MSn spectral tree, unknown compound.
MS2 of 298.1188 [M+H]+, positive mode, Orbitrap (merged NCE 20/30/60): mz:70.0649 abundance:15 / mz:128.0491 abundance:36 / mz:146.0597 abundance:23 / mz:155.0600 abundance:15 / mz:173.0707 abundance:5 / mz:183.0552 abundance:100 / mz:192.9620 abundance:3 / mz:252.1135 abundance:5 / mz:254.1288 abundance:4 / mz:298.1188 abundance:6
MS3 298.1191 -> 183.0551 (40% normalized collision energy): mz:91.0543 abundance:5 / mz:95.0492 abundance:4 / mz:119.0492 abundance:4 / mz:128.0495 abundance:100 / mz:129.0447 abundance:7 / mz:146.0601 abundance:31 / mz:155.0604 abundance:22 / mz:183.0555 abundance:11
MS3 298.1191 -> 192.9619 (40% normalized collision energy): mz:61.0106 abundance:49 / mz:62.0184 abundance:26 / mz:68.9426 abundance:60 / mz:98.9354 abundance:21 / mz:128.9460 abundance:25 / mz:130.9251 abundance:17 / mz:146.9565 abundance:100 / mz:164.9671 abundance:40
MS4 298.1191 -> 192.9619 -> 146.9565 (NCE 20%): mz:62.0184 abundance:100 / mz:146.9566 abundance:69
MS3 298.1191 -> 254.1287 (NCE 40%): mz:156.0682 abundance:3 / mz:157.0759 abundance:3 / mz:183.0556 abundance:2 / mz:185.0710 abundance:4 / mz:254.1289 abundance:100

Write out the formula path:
C16H16N3O3+ -(C5H9NO2)-> C11H7N2O+
C16H16N3O3+ -(CO2)-> C15H16N3O+
Determine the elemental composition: C16H15N3O3. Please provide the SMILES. O=C(O)C1CCCN1C(=O)c1ccc(-c2cncnc2)cc1.
